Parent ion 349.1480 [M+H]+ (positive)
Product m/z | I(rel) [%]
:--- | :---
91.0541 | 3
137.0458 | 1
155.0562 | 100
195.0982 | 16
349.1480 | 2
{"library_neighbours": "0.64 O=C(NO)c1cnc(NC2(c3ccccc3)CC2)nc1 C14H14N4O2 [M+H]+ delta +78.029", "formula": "C17H18F2N4O2", "fragments": "195.0982 C12H13F2+; 155.0562 C5H7N4O2+", "smiles": "O=C(NO)c1cnc(NC2(c3ccccc3)CCC(F)(F)CC2)nc1", "instrument": "Orbitrap ID-X", "collision_energy": "20% (normalized)"}
